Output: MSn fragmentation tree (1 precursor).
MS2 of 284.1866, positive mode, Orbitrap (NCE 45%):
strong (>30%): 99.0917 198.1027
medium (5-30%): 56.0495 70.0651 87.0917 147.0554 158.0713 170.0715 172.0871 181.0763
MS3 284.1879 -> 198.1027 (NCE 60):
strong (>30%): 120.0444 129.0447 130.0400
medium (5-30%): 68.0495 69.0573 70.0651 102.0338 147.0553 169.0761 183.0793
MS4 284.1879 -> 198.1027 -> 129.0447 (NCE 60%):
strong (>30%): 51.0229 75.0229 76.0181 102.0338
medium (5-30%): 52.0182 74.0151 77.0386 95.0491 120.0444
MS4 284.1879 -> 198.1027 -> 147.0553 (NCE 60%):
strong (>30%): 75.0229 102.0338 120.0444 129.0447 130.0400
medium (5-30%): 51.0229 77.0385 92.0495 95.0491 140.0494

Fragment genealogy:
C16H22N5+ -(C4H10N2)-> C12H12N3+ -(C4H7N)-> C8H5N2+
adduct	[M+H]+
formula	C16H21N5
smiles	C1CNCCN1C1CCN(c2cnc3ccccc3n2)C1
